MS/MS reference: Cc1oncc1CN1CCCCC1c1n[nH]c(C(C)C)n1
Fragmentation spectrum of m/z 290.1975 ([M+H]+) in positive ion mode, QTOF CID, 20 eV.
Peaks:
290.198 = 100 = C15H24N5O+
195.161 = 83 = C10H19N4+
179.118 = 81 = C10H15N2O+
112.087 = 34 = C5H10N3+
84.082 = 22 = C5H10N+
193.145 = 12 = C10H17N4+
96.045 = 8 = C5H6NO+
207.161 = 6 = C11H19N4+
CCS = 171.5
